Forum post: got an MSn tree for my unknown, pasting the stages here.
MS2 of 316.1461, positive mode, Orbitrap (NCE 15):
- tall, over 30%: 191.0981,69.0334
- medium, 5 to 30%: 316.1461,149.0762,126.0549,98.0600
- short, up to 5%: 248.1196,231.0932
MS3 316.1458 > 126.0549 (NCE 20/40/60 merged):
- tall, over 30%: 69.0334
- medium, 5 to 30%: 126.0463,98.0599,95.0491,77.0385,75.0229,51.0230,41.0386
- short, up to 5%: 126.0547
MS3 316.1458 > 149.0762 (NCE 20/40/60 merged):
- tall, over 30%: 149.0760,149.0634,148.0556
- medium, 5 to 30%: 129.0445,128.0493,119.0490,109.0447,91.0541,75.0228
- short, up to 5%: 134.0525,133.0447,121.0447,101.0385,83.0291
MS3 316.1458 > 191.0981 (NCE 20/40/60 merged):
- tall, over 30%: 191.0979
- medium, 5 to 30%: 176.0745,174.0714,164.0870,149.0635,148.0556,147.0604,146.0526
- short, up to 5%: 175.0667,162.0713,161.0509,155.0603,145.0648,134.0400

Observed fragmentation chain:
C17H19FN3O2+ -(C7H9N3O2)-> C10H10F+
C17H19FN3O2+ -(C6H7NO2)-> C11H12FN2+
Q: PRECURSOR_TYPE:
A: [M+H]+
Q: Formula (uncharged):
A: C17H18FN3O2
Q: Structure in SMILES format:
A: Cc1ccc(F)cc1C1(c2noc(CNC(=O)C3CC3)n2)CC1
Q: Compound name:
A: N-({3-[1-(5-fluoro-2-methylphenyl)cyclopropyl]-1,2,4-oxadiazol-5-yl}methyl)cyclopropanecarboxamide
